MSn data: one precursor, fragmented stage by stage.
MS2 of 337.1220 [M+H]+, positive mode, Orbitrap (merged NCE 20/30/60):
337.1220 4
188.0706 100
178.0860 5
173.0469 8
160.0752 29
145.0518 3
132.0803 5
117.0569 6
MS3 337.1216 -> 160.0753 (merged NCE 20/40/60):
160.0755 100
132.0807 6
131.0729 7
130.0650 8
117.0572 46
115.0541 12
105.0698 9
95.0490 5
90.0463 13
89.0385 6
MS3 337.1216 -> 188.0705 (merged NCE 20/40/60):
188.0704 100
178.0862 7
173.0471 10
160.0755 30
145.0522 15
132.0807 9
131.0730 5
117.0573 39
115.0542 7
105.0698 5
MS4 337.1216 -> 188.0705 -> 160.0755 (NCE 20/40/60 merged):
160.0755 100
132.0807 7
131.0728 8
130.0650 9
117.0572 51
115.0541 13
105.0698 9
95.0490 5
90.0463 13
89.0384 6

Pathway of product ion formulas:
C16H21N2O4S+ -(C6H11NO3S)-> C10H10NO+
C16H21N2O4S+ -(C5H11NO2S)-> C11H10NO2+ -(CO)-> C10H10NO+
What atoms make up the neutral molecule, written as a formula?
C16H20N2O4S
Enter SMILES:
CC1(C)C(=O)Nc2ccc(C(=O)N3CCC(S(C)(=O)=O)C3)cc21
